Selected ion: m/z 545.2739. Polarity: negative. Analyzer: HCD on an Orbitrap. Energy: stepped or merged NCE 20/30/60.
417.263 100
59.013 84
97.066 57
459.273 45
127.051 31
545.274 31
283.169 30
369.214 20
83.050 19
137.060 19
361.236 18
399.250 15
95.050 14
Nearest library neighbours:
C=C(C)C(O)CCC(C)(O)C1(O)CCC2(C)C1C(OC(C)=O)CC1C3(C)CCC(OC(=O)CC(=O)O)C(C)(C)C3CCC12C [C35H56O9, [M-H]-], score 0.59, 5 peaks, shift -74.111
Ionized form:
[M-H]-
What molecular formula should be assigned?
C30H42O9
What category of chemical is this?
Prenol lipids / Triterpenoids
Which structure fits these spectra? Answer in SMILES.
C(C)(=O)OC1CC(OC(C)=O)C2(C)C(CC(O)C3(C)C2CCC2(C)C(C4=CC(=O)OC4O)CC4OC423)C1(C)C
